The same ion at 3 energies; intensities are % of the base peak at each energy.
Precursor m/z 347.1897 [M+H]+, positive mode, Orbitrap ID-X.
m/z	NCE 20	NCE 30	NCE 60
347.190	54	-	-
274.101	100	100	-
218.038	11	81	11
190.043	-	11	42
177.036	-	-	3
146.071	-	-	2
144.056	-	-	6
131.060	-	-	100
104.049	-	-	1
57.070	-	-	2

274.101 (C14H16N3OS+) is most intense at low collision energy but is overtaken by 131.060 (C8H7N2+) at high collision energy.
Which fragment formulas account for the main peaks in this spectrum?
274.101 C14H16N3OS+, 218.038 C10H8N3OS+, 190.043 C9H8N3S+, 131.060 C8H7N2+
What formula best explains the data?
C18H26N4OS
SMILES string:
CCCCNc1nc(SCC(=O)NC(C)CC)nc2ccccc12
